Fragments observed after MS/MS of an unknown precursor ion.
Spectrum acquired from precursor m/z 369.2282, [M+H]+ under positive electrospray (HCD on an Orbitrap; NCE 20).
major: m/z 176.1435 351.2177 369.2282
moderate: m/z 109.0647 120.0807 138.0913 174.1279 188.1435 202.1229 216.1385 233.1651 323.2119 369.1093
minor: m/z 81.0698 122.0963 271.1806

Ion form [M+H]+; neutral M computed as 369.2282 - 1.0073 = 368.2209.
19 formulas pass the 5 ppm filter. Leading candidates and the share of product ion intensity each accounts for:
C11H26F2N10O2 +0.3 ppm, 96%
C21H28N4O2 -0.8 ppm, 100%
C12H30FN8O2P -1.1 ppm, 75%
C13H30ClFN8O -1.6 ppm, 62%
C14H25FN10O +3.4 ppm, 55%
Taking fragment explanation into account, C21H28N4O2 ranks highest (-0.8 ppm; RDBE 10).
How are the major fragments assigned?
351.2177 C21H27N4O+, loss of water (H2O)
216.1385 C14H18NO+, loss of C7H11N3O
176.1435 C12H18N+, loss of C9H11N3O2
174.1279 C12H16N+, loss of C9H13N3O2
120.0807 C8H10N+, loss of C13H19N3O2
Hence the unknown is O=C(Cn1cc(CC2(O)CCC2)nn1)N1CCC(Cc2ccccc2)CC1, corresponding to C21H28N4O2.
